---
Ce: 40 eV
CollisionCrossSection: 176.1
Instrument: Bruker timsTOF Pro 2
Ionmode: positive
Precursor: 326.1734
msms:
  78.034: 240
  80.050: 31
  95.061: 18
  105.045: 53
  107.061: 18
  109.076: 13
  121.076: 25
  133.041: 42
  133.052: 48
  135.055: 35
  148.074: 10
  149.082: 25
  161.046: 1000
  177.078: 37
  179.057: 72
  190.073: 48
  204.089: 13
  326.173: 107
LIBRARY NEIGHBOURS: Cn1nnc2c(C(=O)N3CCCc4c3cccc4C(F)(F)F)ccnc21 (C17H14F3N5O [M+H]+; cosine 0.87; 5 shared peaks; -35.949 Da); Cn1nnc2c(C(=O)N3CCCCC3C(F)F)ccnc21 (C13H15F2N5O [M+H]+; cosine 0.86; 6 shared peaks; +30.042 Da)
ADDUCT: [M+H]+
NEUTRAL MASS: 325.1651
CANDIDATE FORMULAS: C16H19N7O (+3.1 ppm), C13H23N7OS (-7.2 ppm), C15H26F3NOS (-8.0 ppm), C17H24FNO4 (-8.7 ppm); 32 CHNOPSFCl formulas within 10 ppm
FORMULA: C16H19N7O
PRECURSOR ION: C16H20N7O+
FRAGMENTS: 161.046 C7H5N4O+; 105.045 C6H5N2+; 78.034 C5H4N+
GROUPS: amide; pyridine; piperidine; pyrazole
SMILES: Cn1nccc1C1CCN(C(=O)c2ccnc3c2nnn3C)CC1
